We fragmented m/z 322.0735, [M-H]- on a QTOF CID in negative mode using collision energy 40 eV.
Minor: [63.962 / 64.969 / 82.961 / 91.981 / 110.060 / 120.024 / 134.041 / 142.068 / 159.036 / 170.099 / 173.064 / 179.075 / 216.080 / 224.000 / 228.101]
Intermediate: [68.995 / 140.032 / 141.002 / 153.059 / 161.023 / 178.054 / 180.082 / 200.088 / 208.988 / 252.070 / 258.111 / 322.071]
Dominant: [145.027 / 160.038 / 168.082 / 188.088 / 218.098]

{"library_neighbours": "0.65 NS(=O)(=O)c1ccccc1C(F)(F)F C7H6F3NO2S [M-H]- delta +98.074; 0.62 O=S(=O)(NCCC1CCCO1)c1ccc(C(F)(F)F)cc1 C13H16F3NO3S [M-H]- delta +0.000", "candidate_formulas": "C11H10F5N5O (+0.7 ppm), C13H16F3NO3S (+1.5 ppm), C9H16F3NO8 (-6.3 ppm), C11H16ClF2N5S (+7.7 ppm), C8H14F5N5OS (-9.7 ppm); 67 CHNOPSFCl formulas within 10 ppm", "formula": "C13H16F3NO3S", "groups": "sulfonamide; benzene ring; trifluoromethyl", "smiles": "FC(F)(F)c1ccccc1S(=O)(=O)NCC1CCOCC1"}
